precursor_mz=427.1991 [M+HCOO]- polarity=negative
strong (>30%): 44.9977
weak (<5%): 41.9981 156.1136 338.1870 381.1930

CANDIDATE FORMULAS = C13H28ClFN8O2 (+0.3 ppm), C20H34Cl2F2 (+0.9 ppm), C21H26N4O3 (+1.1 ppm), C16H27ClN8O (+3.3 ppm); 30 CHNOPSFCl formulas within 5 ppm
FORMULA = C21H26N4O3
INSTRUMENT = Orbitrap ID-X
COLLISION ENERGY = NCE 20
